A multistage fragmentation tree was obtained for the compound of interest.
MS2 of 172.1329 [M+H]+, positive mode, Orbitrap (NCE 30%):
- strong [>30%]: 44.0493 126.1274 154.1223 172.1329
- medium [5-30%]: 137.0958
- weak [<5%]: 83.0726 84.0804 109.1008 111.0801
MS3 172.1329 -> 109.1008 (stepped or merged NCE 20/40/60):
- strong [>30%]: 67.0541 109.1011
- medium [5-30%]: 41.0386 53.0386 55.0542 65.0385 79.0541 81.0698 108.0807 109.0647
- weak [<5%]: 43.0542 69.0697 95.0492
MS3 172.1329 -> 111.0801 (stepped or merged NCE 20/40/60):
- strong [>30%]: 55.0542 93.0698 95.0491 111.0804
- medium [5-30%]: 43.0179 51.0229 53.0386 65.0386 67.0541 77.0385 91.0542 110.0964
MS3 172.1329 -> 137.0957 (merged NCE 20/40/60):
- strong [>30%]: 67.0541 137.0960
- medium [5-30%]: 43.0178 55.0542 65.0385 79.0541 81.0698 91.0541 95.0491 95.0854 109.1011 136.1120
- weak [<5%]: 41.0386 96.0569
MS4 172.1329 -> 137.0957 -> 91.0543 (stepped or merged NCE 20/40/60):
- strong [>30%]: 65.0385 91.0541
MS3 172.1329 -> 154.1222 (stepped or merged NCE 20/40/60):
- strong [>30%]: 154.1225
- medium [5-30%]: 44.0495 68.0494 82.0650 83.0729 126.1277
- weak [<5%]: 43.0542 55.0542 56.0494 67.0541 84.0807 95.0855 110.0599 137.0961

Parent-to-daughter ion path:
C9H18NO2+ -(CH5NO2)-> C8H13+
C9H18NO2+ -(C2H7NO)-> C7H11O+
C9H18NO2+ -(H5NO)-> C9H13O+ -(C2H6O)-> C7H7+
C9H18NO2+ -(H2O)-> C9H16NO+
State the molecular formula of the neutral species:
C9H17NO2
Structure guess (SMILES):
CC(C)(C(=O)O)C1CCCNC1
